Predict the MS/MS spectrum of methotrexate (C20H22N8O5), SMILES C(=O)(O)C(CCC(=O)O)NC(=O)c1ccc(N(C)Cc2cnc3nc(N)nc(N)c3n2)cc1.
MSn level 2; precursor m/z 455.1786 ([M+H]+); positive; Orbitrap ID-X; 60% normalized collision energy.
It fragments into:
high (30-100%)	175.073 [C7H7N6+]; 134.060 [C8H8NO+]
mid (5-30%)	176.081
low (0-5%)	177.089 [C7H9N6+]; 133.051; 160.062 [C7H6N5+]
